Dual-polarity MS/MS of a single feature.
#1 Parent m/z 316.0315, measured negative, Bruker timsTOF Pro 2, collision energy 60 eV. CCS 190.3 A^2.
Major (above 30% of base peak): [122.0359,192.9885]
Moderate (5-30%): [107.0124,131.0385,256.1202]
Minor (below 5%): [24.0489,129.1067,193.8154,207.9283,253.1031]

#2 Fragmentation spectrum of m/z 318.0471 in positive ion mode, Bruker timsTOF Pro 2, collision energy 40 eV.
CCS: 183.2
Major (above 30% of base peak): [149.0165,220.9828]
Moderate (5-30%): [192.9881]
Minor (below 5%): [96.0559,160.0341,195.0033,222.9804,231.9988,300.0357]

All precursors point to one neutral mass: 317.0388 from 316.0315 as [M-H]-, 317.0398 from 318.0471 as [M+H]+.
FORMULA	C15H12ClN3OS
FRAGMENTS	from the [M-H]- precursor, 192.9885 C10H6ClS-, 122.0359 C5H4N3O-, 107.0124 C4HN3O-
SMILES	c1cc(Cl)ccc1-c1ccc(C(=O)Nc2cnn(C)c2)s1
